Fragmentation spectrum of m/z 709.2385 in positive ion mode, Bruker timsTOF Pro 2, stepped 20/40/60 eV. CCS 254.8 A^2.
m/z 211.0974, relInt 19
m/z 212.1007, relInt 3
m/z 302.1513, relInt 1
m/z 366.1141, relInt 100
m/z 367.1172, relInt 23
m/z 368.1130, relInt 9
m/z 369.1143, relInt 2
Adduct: [2M+Na]+
Formula: C19H21NO3S
Precursor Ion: C38H42N2NaO6S2+
Fragments: 366.1141 C19H21NNaO3S+
Smiles: O=C(Nc1cccc(CS(=O)(=O)Cc2ccccc2)c1)C1CCC1
